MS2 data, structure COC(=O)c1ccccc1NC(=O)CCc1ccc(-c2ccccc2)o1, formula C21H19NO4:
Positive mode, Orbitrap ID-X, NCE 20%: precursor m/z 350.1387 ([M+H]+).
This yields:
MZ=120.0443|INT=29[C7H6NO+] MZ=152.0706|INT=56[C8H10NO2+]
MZ=157.0647|INT=100[C11H9O+] MZ=318.1126|INT=11[C20H16NO3+]
